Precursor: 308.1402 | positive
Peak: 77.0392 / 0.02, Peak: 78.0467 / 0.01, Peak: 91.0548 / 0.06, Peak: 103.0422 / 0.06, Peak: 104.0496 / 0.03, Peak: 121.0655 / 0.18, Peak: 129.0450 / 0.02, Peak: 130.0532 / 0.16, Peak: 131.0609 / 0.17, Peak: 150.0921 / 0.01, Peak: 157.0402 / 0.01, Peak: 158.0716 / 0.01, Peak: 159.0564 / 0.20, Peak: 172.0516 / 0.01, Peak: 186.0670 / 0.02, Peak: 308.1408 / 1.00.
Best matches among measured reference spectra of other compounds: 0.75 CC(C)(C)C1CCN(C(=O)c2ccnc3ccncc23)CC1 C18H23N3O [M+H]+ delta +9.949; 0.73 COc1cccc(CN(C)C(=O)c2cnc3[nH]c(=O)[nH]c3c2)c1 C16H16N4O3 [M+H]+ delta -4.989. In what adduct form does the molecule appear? [M+H]+. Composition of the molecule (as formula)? C18H17N3O2. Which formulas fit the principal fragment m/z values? 159.0564 C9H7N2O+, 131.0609 C8H7N2+, 121.0655 C8H9O+. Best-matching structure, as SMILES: COc1cccc(CN(C)C(=O)c2ccnc3ccncc23)c1. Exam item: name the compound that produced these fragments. N-[(3-methoxyphenyl)methyl]-N-methyl-1,6-naphthyridine-4-carboxamide. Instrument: Bruker timsTOF Pro 2. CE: 20/40/60 eV combined. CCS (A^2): 166.2.
